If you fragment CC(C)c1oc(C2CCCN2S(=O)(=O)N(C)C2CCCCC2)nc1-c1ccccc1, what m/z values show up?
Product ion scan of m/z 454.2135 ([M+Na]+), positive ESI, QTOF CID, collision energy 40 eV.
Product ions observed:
(235.083 4)
(250.108 52)
(277.132 28)
(278.139 6)
(279.148 35)
(372.131 3)
(372.141 3)
(454.214 100)
CCS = 213.8
